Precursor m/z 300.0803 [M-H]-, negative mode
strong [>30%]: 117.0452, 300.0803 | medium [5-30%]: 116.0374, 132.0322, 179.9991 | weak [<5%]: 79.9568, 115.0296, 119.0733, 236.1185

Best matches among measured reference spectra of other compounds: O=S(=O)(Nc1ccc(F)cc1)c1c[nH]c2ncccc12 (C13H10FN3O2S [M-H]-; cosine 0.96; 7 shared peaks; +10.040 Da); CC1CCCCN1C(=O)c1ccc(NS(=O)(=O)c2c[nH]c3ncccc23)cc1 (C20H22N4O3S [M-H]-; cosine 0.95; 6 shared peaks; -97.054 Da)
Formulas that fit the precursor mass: C12H19ClF3NS (-1.0 ppm), C15H15N3O2S (-3.1 ppm), C9H20ClN3O4S (+4.2 ppm); 22 CHNOPSFCl formulas within 5 ppm
Give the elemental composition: C15H15N3O2S
Fragmentation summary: 179.9991 C7H4N2O2S-; 117.0452 C7H5N2-; 116.0374 C7H4N2-
What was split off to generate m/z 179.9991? C8H10N
Which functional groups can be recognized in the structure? aniline nitrogen, sulfonamide, benzene ring, pyridine
Molecular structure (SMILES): CCc1cccc(NS(=O)(=O)c2c[nH]c3ncccc23)c1
Instrument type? Orbitrap ID-X
Collision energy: stepped or merged NCE 20/30/60
